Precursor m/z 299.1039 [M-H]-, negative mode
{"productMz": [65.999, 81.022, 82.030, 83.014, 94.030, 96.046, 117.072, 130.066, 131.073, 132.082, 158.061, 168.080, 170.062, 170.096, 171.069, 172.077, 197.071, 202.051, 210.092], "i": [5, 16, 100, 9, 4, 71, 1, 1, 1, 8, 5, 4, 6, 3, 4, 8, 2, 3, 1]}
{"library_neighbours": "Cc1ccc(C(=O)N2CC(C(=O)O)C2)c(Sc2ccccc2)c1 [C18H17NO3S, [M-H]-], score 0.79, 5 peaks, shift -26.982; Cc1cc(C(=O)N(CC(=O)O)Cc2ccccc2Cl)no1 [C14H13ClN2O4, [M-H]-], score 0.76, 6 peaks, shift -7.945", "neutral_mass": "300.1110", "candidate_formulas": "C16H16N2O4 (+0.6 ppm), C10H18F2N2O6 (-7.1 ppm), C16H16F4O (-8.5 ppm), C11H22FO6P (-8.8 ppm), C12H12N8O2 (+9.5 ppm); 43 CHNOPSFCl formulas within 10 ppm", "formula": "C16H16N2O4", "groups": "carboxylic acid, amide, benzene ring", "smiles": "Cc1cc(CC(=O)Nc2ccc(C3CC3C(=O)O)cc2)no1", "instrument": "Bruker timsTOF Pro 2", "collision_energy": "40 eV", "ccs": "172.7"}
